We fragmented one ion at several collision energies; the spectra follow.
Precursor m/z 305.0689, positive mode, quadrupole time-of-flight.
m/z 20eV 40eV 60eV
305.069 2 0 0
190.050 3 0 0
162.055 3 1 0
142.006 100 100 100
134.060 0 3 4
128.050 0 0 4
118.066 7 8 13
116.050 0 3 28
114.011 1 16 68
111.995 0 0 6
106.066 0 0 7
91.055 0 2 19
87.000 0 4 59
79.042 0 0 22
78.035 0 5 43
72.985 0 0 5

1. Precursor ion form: [M+H]+
2. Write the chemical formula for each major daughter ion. 142.006 C6H5ClNO+, 118.066 C8H8N+, 116.050 C8H6N+, 114.011 C5H5ClN+, 91.055 C7H7+, 79.042 C5H5N+, 78.035 C5H4N+
3. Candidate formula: C15H13ClN2O3
4. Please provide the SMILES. Cn1cc(Cl)cc1C(=O)N1CC(C(=O)O)c2ccccc21
